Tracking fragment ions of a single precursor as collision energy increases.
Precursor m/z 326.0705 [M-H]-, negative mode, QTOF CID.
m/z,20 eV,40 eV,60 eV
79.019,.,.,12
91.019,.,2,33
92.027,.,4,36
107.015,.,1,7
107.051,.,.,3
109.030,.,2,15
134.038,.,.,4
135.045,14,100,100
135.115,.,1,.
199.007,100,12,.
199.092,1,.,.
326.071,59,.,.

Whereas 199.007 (C8H7O4S-) is the most intense fragment under gentle conditions, 135.045 (C8H7O2-) prevails under harsh ones.
Top-ranked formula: C14H17NO6S. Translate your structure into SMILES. CC1CCC(C(=O)O)N1S(=O)(=O)c1cccc2c1OCCO2.
